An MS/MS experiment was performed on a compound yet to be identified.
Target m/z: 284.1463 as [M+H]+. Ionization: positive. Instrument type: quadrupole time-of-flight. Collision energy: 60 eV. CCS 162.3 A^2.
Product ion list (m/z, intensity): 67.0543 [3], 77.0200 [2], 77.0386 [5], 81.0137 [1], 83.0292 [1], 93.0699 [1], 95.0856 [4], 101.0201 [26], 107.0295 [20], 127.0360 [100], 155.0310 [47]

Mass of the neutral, [M+H]+ basis: 284.1463 - 1.0073 = 283.1390 Da
The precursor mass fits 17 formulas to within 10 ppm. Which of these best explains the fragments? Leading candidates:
C10H17N7O3 -0.9 ppm, 89%
C12H20F3NO3 -1.8 ppm, 74%
C15H19F2NO2 +2.3 ppm, 100%
C8H22N5O4P -6.8 ppm, 87%
C11H26NO3PS +6.8 ppm, 73%
m/z 107.0295 -> C7H4F+ (from C15H19F2NO2); no match within C10H17N7O3.
Final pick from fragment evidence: C15H19F2NO2, at +2.3 ppm, RDBE 6.
Going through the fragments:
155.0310 C8H5F2O+, loss of C7H15NO
127.0360 C7H5F2+, loss of C8H15NO2
107.0295 C7H4F+, loss of C8H16FNO2
95.0856 C7H11+, loss of C8H9F2NO2
77.0386 C6H5+, loss of C9H15F2NO2; phenyl
Substructures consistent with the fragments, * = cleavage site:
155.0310 *C(=O)c1cc(C)c(F)cc1F
127.0360 *c1cc(C)c(F)cc1F
95.0856 *CC1(C)CCCC1*
It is 2,4-difluoro-N-[2-(hydroxymethyl)-2-methylcyclopentyl]-5-methylbenzamide, C15H19F2NO2; SMILES string Cc1cc(C(=O)NC2CCCC2(C)CO)c(F)cc1F.
